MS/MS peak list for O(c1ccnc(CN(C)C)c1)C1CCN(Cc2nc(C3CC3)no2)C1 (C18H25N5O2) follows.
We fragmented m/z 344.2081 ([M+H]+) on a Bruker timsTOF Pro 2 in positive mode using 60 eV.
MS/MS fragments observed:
Mass	Relative intensity %
67.0418	8.7
70.0653	9.6
80.0493	12.4
82.0653	100.0
96.0448	24.2
97.0762	16.8
108.0450	9.3
125.0711	38.1
CCS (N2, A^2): 181.5
